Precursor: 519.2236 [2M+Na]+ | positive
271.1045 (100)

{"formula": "C13H16N2O3", "instrument": "Bruker timsTOF Pro 2", "collision_energy": "40 eV", "ccs": "219.5"}
